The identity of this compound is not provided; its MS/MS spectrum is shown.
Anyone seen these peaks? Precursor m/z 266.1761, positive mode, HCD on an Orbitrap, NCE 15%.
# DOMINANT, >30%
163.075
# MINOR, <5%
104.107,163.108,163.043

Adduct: [M+H]+
Formula: C15H23NO3
Smiles: CC(NCC(O)C(C)C)c1ccc2c(c1)OCCO2
